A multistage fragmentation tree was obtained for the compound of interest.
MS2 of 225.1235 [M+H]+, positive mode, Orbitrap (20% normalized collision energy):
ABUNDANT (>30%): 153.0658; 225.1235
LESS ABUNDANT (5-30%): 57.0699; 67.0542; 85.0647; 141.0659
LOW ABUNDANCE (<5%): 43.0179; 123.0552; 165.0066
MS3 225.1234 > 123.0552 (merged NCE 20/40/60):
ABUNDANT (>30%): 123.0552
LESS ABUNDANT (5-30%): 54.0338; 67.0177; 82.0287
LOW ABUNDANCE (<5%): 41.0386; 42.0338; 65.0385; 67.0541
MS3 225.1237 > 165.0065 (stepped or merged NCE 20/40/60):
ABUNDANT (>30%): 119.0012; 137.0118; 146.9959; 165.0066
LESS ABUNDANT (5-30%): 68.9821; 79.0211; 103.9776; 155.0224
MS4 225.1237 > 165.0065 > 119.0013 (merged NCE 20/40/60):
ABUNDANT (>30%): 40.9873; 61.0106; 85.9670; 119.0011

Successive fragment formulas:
C11H17N2O3+ -(C5H10O2)-> C6H7N2O+
1. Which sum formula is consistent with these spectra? C11H16N2O3
2. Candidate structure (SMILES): C1COCCC1n1nc(C)c(C(=O)O)c1C
